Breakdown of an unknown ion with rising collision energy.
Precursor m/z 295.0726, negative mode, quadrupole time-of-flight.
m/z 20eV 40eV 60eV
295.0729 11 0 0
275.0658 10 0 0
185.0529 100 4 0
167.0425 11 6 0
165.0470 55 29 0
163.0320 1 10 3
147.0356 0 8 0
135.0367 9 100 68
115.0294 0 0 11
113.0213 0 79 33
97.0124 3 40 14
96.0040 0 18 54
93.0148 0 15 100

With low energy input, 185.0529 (C8H7F2N2O-) is the prominent product ion; with high energy input, 93.0148 (C6H2F-) is.
1. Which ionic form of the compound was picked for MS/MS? [M-H]-
2. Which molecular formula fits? C14H14F2N2OS
3. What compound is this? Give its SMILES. s1cccc1CCNC(=O)CNc1cc(F)ccc1F
